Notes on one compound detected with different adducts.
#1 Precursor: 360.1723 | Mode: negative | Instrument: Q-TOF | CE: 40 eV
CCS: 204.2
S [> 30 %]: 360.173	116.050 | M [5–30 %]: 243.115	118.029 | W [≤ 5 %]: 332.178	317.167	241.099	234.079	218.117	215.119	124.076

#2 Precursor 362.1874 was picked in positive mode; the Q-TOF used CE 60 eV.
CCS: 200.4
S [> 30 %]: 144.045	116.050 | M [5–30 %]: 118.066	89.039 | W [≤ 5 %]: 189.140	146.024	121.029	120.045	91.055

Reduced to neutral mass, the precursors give 361.1796 from 360.1723 as [M-H]-; 361.1801 from 362.1874 as [M+H]+.
1. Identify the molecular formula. C22H23N3O2
2. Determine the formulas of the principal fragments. from the [M-H]- precursor, 243.115 C14H15N2O2-, 118.029 C7H4NO-, 116.050 C8H6N-
3. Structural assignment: CC1CCN(C(=O)c2ccc(NC(=O)c3cc4ccccn4c3)cc2)CC1
